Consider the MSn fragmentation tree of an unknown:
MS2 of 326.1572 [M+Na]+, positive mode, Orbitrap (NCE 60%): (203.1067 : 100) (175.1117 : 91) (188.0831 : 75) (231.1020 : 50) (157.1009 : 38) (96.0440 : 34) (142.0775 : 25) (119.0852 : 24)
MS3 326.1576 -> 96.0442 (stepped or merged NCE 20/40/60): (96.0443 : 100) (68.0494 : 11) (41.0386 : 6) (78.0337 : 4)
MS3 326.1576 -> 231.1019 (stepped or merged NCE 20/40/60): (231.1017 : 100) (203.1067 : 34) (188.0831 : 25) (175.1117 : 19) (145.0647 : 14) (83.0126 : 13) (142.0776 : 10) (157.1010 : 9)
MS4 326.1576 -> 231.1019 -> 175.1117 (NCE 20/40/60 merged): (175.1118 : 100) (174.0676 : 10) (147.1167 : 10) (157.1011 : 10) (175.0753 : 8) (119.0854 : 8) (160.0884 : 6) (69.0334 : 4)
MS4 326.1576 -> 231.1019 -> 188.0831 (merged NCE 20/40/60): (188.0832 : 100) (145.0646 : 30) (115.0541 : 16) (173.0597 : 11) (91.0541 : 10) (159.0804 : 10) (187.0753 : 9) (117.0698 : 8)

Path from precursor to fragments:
C14H25NNaO6+ -(C9H19NaO5)-> C5H6NO+
{"formula": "C14H25NO6", "smiles": "COC(=O)CCC(NC(=O)OC(C)C)C(=O)OC(C)(C)C"}
